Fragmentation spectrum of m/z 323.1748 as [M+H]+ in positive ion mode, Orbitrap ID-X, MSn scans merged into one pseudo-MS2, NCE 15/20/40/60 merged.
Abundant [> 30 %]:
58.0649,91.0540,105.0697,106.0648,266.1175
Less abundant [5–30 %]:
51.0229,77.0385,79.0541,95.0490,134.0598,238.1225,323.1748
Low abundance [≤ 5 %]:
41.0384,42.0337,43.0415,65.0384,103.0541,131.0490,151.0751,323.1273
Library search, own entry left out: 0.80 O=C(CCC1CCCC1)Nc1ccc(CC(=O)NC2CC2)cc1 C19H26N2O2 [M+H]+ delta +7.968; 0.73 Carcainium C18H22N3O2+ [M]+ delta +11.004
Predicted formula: C20H22N2O2
Which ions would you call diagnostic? 91.0540 = benzyl/tropylium; 77.0385 = phenyl
SMILES: O=C(CCc1ccccc1)Nc1ccc(CC(=O)NC2CC2)cc1
